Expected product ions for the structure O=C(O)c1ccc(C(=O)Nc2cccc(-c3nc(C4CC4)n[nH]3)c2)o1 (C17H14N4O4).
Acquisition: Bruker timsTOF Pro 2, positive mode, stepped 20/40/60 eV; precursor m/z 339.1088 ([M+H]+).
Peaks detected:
data = {80.0137: (2, "C4H2NO+"), 95.0132: (14, "C5H3O2+"), 136.0032: (6, "C6H2NO3+"), 139.0031: (13, "C6H3O4+"), 145.0402: 4, 184.0876: (4, "C11H10N3+"), 227.0934: (20, "C12H11N4O+"), 293.1040: (4, "C16H13N4O2+"), 295.1193: (5, "C16H15N4O2+"), 321.0986: (14, "C17H13N4O3+"), 339.1095: (100, "C17H15N4O4+")}
